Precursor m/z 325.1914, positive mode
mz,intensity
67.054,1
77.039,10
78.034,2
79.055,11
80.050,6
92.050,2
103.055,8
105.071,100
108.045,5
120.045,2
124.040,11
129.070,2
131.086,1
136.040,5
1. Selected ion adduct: [M+H]+
2. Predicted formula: C20H24N2O2
3. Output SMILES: Cc1ccc(C2CCCC2N(C)Cc2ncccc2C(=O)O)cc1
4. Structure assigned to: 2-({methyl[2-(4-methylphenyl)cyclopentyl]amino}methyl)pyridine-3-carboxylic acid
5. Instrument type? Bruker timsTOF Pro 2
6. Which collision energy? 60 eV
7. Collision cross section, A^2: 172.6
